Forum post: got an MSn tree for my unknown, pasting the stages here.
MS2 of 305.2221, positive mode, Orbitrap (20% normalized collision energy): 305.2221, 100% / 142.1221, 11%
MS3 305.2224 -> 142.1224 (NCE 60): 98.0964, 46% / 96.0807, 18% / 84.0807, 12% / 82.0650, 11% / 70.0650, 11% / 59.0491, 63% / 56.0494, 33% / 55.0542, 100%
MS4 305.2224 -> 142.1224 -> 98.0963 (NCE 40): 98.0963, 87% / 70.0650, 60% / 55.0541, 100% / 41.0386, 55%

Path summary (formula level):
C18H29N2O2+ -(C10H13NO)-> C8H16NO+ -(C2H4O)-> C6H12N+
Adduct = [M+H]+
Formula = C18H28N2O2
Smiles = COCCN1CCC(NC(=O)CCCc2ccccc2)CC1
